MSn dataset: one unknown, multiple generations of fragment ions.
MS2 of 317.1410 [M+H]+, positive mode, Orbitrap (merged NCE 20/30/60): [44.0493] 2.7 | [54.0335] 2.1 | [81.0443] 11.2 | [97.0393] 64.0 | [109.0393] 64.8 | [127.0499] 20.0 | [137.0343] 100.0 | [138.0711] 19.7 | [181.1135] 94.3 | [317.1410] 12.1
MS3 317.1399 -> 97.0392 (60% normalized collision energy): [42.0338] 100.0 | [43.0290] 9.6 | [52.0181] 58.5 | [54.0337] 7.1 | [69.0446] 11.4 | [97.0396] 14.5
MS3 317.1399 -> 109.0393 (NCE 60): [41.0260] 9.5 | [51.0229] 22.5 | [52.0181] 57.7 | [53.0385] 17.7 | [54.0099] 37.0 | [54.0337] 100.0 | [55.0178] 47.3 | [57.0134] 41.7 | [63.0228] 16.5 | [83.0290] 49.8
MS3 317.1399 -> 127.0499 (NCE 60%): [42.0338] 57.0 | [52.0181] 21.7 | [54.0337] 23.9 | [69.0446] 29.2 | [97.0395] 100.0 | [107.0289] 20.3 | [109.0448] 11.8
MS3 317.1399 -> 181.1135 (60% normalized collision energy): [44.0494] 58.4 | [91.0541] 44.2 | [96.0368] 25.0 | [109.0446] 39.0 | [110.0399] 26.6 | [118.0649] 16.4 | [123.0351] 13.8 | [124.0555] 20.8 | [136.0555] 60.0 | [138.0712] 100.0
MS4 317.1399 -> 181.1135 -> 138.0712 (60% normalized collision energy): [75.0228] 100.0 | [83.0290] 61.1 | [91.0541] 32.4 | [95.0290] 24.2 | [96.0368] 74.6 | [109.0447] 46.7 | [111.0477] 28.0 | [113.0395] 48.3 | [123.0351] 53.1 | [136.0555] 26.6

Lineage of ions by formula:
C16H18FN4O2+ -(C12H13FN2O)-> C4H5N2O+
C16H18FN4O2+ -(C11H13FN2O)-> C5H5N2O+
C16H18FN4O2+ -(C6H4N2O2)-> C10H14FN2+ -(C2H5N)-> C8H9FN+
Q: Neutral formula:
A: C16H17FN4O2
Q: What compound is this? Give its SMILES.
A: O=C(Cn1ncccc1=O)N1CCN(c2ccc(F)cc2)CC1
